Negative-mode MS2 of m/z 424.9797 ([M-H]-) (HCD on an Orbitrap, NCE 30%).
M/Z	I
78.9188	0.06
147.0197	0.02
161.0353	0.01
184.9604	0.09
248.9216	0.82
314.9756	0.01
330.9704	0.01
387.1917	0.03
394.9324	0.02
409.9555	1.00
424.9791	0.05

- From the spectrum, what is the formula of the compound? C16H15BrN2O5S
- 2D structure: COc1cc2onc(C)c2cc1NS(=O)(=O)c1cc(Br)ccc1OC
